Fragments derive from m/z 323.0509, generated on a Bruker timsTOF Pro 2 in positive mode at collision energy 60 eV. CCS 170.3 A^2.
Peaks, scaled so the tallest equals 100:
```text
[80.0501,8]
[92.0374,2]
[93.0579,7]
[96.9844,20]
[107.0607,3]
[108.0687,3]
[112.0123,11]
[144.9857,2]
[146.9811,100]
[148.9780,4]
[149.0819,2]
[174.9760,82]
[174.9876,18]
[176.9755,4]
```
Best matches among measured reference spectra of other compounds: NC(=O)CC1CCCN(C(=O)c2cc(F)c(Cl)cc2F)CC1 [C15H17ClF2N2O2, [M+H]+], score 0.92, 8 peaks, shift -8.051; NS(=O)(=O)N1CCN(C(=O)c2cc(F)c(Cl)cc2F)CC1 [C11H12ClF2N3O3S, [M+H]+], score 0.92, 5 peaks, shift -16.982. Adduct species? [M+H]+. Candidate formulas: C8H17Cl2FN4O2S (+0.9 ppm), C14H9ClF2N4O (+1.0 ppm), C20H6F4 (+9.5 ppm); 102 CHNOPSFCl formulas within 10 ppm. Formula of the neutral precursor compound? C14H9ClF2N4O. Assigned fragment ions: 174.9760 C7H2ClF2O+, 146.9811 C6H2ClF2+, 112.0123 C6H2F2+. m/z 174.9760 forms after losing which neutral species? C7H8N4. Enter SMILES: c1(NC(=O)c2cc(F)c(Cl)cc2F)nnc2cc(C)ccn12.
